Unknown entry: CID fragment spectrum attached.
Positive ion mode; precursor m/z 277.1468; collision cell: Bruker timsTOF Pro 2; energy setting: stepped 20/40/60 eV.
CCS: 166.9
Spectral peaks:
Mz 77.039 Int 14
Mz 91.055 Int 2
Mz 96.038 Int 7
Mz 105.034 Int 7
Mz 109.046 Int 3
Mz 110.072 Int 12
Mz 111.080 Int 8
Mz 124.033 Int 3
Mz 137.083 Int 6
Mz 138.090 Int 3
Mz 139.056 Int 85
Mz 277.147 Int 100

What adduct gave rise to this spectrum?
[M+H]+
State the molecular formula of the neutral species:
C14H17FN4O
Q: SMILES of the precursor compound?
COc1ccc(CN2CCn3c(C)nnc3C2)cc1F
